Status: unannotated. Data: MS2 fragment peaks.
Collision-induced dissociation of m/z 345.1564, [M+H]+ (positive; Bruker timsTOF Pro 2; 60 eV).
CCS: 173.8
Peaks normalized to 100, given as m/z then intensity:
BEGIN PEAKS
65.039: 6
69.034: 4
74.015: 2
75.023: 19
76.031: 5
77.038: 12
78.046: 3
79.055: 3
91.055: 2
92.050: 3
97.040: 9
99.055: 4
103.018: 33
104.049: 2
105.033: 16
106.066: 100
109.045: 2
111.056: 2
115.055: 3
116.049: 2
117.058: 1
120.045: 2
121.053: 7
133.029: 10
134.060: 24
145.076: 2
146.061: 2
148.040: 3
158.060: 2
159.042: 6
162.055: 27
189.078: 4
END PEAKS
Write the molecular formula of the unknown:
C17H20N4O4
Record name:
N1-methyl-N3-[(3S,4S)-4-[(1-methyl-1H-pyrazol-4-yl)oxy]oxolan-3-yl]benzene-1,3-dicarboxamide
Structure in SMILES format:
CNC(=O)c1cccc(C(=O)NC2COCC2Oc2cnn(C)c2)c1
